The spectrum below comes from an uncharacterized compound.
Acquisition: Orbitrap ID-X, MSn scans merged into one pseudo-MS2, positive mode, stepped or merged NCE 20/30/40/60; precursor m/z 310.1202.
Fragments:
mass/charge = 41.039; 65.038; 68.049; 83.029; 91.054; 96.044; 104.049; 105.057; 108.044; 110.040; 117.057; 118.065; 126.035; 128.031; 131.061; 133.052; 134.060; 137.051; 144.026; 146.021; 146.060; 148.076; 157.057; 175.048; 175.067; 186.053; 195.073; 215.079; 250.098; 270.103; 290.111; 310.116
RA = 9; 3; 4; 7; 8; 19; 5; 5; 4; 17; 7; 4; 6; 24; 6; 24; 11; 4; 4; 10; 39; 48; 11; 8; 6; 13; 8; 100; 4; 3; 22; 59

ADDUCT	[M+H]+
FORMULA	C16H20ClNO3
GROUPS	amide, methoxy, benzene ring, aryl chloride
SMILES	COc1cc(NC(=O)C2CC3CCC2C3)c(OC)cc1Cl
